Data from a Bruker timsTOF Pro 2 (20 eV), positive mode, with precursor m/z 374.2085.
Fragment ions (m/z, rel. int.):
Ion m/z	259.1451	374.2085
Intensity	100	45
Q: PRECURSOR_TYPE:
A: [M+H]+
Q: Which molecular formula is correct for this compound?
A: C20H27N3O4
Q: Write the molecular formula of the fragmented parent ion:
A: C20H28N3O4+
Q: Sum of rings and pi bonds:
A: 9
Q: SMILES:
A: N1(CC(O)COc2ccc(C#N)cc2)CCCCC1C(=O)N1CCOCC1
